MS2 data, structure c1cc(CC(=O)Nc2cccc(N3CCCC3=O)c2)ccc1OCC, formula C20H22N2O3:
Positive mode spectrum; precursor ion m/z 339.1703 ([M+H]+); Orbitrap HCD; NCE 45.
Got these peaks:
- m=69.033 i=22 "C4H5O+"
- m=92.049 i=20 "C6H6N+"
- m=107.049 i=350 "C7H7O+"
- m=135.080 i=348 "C9H11O+"
- m=159.092 i=58 "C10H11N2+"
- m=160.075 i=30 "C10H10NO+"
- m=177.102 i=1000 "C10H13N2O+"
